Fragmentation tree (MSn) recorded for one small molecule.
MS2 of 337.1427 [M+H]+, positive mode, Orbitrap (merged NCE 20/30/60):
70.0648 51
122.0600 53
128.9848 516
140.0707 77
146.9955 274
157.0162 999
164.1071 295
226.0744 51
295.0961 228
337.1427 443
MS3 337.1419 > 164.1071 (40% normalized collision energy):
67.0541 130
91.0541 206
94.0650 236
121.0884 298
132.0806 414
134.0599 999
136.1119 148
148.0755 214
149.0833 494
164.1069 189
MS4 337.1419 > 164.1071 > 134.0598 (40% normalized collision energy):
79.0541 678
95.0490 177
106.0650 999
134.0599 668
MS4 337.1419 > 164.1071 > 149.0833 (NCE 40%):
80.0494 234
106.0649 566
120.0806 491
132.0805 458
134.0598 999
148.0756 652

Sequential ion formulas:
C16H22ClN4O2+ -(C6H8ClN3O)-> C10H14NO+ -(C2H6)-> C8H8NO+
C16H22ClN4O2+ -(C6H8ClN3O)-> C10H14NO+ -(CH3)-> C9H11NO+
Formula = C16H21ClN4O2
Smiles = CCn1ncc(Cl)c1C(=O)N1CCCC1c1cc(C(C)C)no1
Name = 5-[1-(4-CHLORO-1-ETHYL-1H-PYRAZOLE-5-CARBONYL)PYRROLIDIN-2-YL]-3-(PROPAN-2-YL)-1,2-OXAZOLE
